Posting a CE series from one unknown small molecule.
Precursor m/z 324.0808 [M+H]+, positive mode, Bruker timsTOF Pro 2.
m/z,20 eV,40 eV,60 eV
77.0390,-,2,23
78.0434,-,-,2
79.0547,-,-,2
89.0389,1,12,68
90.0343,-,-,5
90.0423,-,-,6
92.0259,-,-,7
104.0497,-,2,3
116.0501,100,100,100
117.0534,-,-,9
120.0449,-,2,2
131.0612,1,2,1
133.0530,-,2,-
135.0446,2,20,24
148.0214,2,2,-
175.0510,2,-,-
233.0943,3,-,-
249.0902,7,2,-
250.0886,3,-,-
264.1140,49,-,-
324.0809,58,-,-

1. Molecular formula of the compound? C17H13N3O2S
2. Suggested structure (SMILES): n1nc(SCc2ccccc2C#N)oc1-c1ccccc1OC
